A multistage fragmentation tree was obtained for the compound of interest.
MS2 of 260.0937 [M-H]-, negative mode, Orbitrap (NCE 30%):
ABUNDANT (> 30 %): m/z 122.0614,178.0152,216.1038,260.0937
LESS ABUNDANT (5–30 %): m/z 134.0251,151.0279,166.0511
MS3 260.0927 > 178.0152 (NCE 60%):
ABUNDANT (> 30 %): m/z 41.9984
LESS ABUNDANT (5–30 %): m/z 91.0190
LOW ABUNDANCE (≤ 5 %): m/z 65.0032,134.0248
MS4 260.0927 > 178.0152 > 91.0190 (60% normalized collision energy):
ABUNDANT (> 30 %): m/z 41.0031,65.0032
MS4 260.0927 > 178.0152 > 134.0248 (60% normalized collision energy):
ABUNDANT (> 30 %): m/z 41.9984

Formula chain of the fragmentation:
C14H14NO4- -(C6H10)-> C8H4NO4- -(C2HNO3)-> C6H3O-
C14H14NO4- -(C6H10)-> C8H4NO4- -(CO2)-> C7H4NO2-
{"formula": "C14H15NO4", "smiles": "COc1cc(NC(=O)C2CC=CC2)ccc1C(=O)O", "name": "4-(cyclopent-3-ene-1-amido)-2-methoxybenzoic acid"}
